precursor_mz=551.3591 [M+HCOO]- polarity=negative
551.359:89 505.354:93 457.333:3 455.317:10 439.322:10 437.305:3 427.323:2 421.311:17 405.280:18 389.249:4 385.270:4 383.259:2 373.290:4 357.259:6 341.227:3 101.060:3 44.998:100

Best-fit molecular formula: C30H50O6. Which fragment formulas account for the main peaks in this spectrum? 505.354 C30H49O6-; 455.317 C29H43O4-; 439.322 C29H43O3-; 421.311 C29H41O2-; 405.280 C28H37O2-. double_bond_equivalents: 6. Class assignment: Lipids and lipid-like molecules > Prenol lipids. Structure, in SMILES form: CC1(C)CC2C3=CCC4C5(C)CCC(O)C(C)(CO)C5CCC4(C)C3(C)CC(O)C2(CO)C(O)C1O. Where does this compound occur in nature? Gymnema sylvestre, Camellia sasanqua and others. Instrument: Orbitrap ID-X, MSn scans merged into one pseudo-MS2. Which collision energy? NCE 20/30/40/60 merged.
